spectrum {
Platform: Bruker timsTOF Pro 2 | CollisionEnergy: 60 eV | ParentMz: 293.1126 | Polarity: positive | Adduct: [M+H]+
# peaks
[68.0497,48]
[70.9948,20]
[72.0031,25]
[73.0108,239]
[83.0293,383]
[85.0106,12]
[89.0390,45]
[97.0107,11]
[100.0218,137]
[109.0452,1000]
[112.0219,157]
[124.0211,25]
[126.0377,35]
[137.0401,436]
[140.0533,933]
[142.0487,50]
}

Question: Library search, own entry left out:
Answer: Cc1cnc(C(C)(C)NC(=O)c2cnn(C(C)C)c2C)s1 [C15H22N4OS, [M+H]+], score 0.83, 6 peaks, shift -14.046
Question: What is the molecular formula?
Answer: C15H17FN2OS
Question: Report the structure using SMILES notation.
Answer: c1cc(C)cc(C(=O)NCC(C)c2nc(C)cs2)c1F
